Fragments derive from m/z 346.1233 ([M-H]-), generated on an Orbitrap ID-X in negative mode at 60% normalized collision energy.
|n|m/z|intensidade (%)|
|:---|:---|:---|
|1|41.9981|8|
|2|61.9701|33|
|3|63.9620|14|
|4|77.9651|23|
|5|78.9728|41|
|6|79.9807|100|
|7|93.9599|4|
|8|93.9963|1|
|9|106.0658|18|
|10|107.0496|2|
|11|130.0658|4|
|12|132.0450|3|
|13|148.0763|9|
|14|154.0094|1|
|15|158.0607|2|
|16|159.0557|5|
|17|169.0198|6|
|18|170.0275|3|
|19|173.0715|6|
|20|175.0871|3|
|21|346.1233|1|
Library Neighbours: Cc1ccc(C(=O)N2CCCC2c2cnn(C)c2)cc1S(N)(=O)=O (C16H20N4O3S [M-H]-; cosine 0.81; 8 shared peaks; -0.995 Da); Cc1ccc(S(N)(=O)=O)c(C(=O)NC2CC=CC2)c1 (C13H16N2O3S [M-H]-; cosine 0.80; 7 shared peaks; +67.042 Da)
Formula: C17H21N3O3S
Diagnostic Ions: 41.9981 = cyanate
Smiles: Cc1c(C(=O)N2CCCC2c2cccn2C)cccc1S(N)(=O)=O
